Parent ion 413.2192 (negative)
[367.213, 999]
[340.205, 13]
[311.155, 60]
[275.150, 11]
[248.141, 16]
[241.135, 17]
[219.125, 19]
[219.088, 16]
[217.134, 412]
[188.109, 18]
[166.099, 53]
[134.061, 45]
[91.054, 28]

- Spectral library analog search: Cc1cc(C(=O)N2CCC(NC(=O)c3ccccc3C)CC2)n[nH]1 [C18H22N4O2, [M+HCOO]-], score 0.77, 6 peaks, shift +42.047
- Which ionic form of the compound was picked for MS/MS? [M+HCOO]-
- Which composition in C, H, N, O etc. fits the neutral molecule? C21H28N4O2
- What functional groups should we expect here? amide; benzene ring; piperidine; pyrazole
- Deduced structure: Cc1ccccc1C(=O)NC1CCN(C(=O)c2cnn(C(C)(C)C)c2)CC1
- Instrument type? Bruker timsTOF Pro 2
- Collision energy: 40 eV
- CCS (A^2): 206.9
